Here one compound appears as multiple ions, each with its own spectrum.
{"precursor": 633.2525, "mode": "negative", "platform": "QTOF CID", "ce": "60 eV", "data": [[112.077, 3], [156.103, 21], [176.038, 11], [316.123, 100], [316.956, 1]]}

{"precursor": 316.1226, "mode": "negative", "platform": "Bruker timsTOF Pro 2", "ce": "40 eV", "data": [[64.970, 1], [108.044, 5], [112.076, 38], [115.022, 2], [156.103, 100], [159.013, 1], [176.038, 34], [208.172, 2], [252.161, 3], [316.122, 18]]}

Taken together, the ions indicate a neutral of 317.1299 from 633.2525 as [2M-H]-; 317.1299 from 316.1226 as [M-H]-.
FORMULA: C14H23NO5S
FRAGMENTS: from the [M-H]- precursor, 176.038 C6H10NO3S-, 156.103 C8H14NO2-, 112.076 C6H10NO-, 108.044 C6H6NO-
NAME: 2-(1,1-dioxo-1lambda6-thiane-4-amido)-2-methylcyclohexane-1-carboxylic acid
SMILES: CC1(NC(=O)C2CCS(=O)(=O)CC2)CCCCC1C(=O)O
